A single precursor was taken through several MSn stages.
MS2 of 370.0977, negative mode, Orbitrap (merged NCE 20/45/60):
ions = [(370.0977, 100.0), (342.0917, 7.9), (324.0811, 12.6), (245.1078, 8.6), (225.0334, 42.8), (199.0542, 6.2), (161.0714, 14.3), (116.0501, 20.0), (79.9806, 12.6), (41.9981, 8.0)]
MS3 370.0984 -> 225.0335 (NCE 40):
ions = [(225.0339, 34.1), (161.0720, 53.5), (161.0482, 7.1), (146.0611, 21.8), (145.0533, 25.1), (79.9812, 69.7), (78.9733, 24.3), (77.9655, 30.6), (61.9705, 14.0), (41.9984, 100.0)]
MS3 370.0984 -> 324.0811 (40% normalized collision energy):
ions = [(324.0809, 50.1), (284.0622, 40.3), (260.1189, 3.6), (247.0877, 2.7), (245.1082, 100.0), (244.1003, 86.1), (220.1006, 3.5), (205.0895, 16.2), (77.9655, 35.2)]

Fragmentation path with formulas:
C17H16N5O3S- -(C8H7N3)-> C9H9N2O3S-
C17H16N5O3S- -(H2N2O)-> C17H14N3O2S-
Name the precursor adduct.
[M-H]-
What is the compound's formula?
C17H17N5O3S
Which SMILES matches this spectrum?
Cc1cc(S(N)(=O)=O)cc(NC(=O)c2cccc(-n3ccnn3)c2)c1C
